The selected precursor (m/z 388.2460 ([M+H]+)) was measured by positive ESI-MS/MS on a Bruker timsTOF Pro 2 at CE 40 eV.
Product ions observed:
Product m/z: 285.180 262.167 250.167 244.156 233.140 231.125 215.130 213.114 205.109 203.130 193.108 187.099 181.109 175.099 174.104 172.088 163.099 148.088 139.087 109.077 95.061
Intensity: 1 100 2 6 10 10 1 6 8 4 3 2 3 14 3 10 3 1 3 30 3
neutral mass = 387.2383
precursor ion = C19H30N7O2+
fragments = 262.167 C13H20N5O+, 175.099 C9H11N4+, 109.077 C6H9N2+
formula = C19H29N7O2
rdbe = 9
groups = amide, methoxy, secondary amine, pyrrolidine, pyrazole, pyrimidine
smiles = Cc1nc(C(=O)NC)nc(N2CCC(NCc3c(C)cnn3COC)C2)c1C
